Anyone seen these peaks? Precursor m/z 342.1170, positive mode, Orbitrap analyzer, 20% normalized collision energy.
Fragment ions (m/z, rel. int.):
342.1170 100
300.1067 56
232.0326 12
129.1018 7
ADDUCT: [M+H]+
CANDIDATE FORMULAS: C16H20FNO4S (0.0 ppm), C14H14F3N5O2 (-0.7 ppm), C16H18ClF2N3O (-2.7 ppm), C17H16FN5S (-3.9 ppm); 33 CHNOPSFCl formulas within 5 ppm
FORMULA: C14H14F3N5O2
FRAGMENTS: 300.1067 C12H13F3N5O+; 129.1018 C6H13N2O+
SMILES: CC(=O)N1CCN(C(=O)c2cncc3[nH]c(C(F)(F)F)nc23)CC1
